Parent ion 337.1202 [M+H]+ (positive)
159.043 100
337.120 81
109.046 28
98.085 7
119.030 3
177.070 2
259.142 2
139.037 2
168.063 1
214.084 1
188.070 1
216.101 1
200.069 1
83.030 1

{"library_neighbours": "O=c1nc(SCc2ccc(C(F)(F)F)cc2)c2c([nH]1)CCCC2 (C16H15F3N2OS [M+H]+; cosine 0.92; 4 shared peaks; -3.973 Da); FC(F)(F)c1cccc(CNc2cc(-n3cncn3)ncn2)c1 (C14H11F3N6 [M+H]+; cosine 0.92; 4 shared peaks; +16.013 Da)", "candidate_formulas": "C13H24ClF3O2S (-2.5 ppm), C14H19F3N2O2S (+2.9 ppm), C20H17FN2S (+9.7 ppm); 80 CHNOPSFCl formulas within 10 ppm", "formula": "C14H19F3N2O2S", "fragments": "159.043 C8H6F3+, 98.085 C5H10N2+", "groups": "tertiary amine, sulfonamide, benzene ring, trifluoromethyl", "smiles": "CS(=O)(=O)N1CCCN(Cc2ccccc2C(F)(F)F)CC1", "instrument": "Bruker timsTOF Pro 2", "collision_energy": "stepped 20/40/60 eV", "ccs": "165.0"}
